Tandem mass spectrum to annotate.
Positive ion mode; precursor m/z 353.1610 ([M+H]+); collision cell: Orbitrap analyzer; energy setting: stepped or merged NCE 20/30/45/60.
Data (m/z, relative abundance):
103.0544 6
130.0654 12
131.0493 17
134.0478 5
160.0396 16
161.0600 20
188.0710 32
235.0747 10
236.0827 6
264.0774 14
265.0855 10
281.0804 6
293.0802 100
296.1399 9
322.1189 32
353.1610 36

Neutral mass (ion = [M+H]+): 353.1610 - 1.0073 = 352.1537 Da.
Within 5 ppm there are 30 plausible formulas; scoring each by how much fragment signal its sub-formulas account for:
C10H22FN8O3P +0.2 ppm, 73%
C19H20N4O3 +0.5 ppm, 100%
C13H21N8O2P +3.5 ppm, 64%
Fragments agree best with C19H20N4O3, which has 12 rings plus double bonds and a +0.5 ppm error.
So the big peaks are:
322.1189 C18H16N3O3+, loss of methylamine (CH5N)
296.1399 C17H18N3O2+, loss of C2H3NO
264.0774 C15H10N3O2+, loss of C4H11NO
188.0710 C11H10NO2+, loss of C8H11N3O
161.0600 C10H9O2+, loss of C9H12N4O
160.0396 C9H6NO2+, loss of C10H15N3O
131.0493 C9H7O+, loss of C10H14N4O2
130.0654 C9H8N+, loss of C10H13N3O3
103.0544 C8H7+, loss of C11H14N4O3
Give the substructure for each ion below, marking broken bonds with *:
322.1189 *C(=O)N1N=C(c2ccc(N)cc2)c2cc3c(cc2CC1C)OCO3
296.1399 *N1N=C(c2ccc(N)cc2)c2cc3c(cc2CC1C)OCO3
161.0600 *c1cc2c(cc1CC(*)C)OCO2
So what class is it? Organoheterocyclic compounds / Benzodiazepines
Best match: c12cc3c(cc1OCO2)CC(C)N(C(=O)NC)N=C3c1ccc(N)cc1 [C19H20N4O3]
Note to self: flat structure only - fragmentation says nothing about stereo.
